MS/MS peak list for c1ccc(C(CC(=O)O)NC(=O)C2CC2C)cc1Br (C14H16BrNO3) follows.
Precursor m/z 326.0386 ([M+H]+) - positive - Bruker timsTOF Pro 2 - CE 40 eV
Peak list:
m/z | Intensität | Zuordnung
225.989 | 4 | C9H9BrNO+
208.961 | 14 | C9H6BrO+
184.960 | 47 | 
183.977 | 74 | C7H7BrN+
180.966 | 7 | C8H6Br+
156.965 | 15 | C6H6Br+
104.062 | 4 | C8H8+
102.046 | 7 | C8H6+
100.077 | 7 | C5H10NO+
83.049 | 100 | C5H7O+
77.039 | 5 | C6H5+
